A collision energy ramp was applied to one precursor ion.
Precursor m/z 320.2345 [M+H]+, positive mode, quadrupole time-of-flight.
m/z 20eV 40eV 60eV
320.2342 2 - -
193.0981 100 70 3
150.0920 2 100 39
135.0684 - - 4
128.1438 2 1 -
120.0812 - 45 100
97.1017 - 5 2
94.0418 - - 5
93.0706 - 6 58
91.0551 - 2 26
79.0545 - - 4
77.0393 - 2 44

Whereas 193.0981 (C10H13N2O2+) is the most intense fragment under gentle conditions, 120.0812 (C8H10N+) prevails under harsh ones.
Q: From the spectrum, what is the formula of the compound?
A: C18H29N3O2
Q: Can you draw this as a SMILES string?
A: C1CCCCCC1N(C)C(=O)NCc1ncc(C)c(OC)c1C
